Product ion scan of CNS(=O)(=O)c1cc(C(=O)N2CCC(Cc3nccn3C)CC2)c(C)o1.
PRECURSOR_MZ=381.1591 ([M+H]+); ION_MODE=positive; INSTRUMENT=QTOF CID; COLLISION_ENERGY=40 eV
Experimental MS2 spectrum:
dominant (>30%): [202.018]
intermediate (5-30%): [163.123 / 180.150 / 381.160]
minor (<5%): [96.069 / 97.029]
